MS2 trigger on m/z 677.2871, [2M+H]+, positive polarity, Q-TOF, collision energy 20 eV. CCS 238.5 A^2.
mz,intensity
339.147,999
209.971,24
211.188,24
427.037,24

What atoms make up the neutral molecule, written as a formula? C17H23ClN2O3. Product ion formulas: 339.147 C17H24ClN2O3+.
